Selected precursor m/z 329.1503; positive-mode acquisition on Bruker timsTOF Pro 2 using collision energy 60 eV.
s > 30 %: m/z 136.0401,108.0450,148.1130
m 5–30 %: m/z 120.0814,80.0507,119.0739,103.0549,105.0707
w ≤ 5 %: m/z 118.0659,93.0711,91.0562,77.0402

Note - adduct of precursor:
[M+H]+
What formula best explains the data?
C18H20N2O4
Can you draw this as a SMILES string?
O=C(c1ccc(C)[nH]c1=O)N(CC)C(Cc1ccccc1)C(=O)O
